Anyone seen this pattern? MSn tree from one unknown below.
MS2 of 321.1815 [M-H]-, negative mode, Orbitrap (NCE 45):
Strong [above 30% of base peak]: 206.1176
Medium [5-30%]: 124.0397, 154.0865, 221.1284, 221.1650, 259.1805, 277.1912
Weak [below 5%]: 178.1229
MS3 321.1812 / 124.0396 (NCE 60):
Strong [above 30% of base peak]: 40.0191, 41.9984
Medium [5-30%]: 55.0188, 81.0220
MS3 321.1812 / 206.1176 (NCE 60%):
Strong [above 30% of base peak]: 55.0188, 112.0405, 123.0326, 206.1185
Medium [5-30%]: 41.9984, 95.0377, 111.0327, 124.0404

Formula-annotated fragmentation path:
C17H25N2O4-, minus C11H19NO2 gives C6H6NO2-
C17H25N2O4-, minus C5H9NO2 gives C12H16NO2-
formula	C17H26N2O4
smiles	CCCC(C(=O)O)N1C(=O)C2CC3CCCCC3N2C(=O)C1C
name	Perindoprilat Lactam A
